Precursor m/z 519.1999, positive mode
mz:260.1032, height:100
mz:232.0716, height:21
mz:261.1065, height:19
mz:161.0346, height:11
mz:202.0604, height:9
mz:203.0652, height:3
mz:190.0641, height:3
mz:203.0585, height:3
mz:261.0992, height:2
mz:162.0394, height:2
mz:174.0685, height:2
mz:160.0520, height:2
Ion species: [2M+H]+. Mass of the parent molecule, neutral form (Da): 259.0957. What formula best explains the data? C13H13N3O3. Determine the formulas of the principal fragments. 260.1032 C13H14N3O3+; 232.0716 C11H10N3O3+; 202.0604 C10H8N3O2+; 161.0346 C8H5N2O2+. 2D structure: O=C(c1ccc2[nH]c(=O)[nH]c2c1)N1CCC12COC2. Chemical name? 5-{6-oxa-1-azaspiro[3.3]heptane-1-carbonyl}-2,3-dihydro-1H-1,3-benzodiazol-2-one. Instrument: Bruker timsTOF Pro 2. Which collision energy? 40 eV. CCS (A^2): 224.4.
